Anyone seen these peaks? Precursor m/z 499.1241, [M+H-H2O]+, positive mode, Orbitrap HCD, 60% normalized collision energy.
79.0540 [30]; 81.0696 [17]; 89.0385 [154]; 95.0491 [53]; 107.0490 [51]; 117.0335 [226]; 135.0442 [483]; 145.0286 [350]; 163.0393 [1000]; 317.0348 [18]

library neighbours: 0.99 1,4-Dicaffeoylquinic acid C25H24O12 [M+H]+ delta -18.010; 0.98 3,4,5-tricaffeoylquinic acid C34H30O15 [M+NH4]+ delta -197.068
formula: C25H24O12
np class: Shikimates and Phenylpropanoids; Phenylpropanoids (C6-C3); Cinnamic acids and derivatives
name: Dicaffeoylquinic acid
smiles: O=C(C=Cc1ccc(O)c(O)c1)OC1CC(O)(C(=O)O)CC(OC(=O)C=Cc2ccc(O)c(O)c2)C1O
